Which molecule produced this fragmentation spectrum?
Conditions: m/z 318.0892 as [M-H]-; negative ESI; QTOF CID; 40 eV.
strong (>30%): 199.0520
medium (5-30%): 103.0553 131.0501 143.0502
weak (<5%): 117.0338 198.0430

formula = C18H13N3O3
smiles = Cc1c(C(=O)Nc2nonc2-c2ccccc2)oc2ccccc12
name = 3-methyl-N-(4-phenyl-1,2,5-oxadiazol-3-yl)-1-benzofuran-2-carboxamide
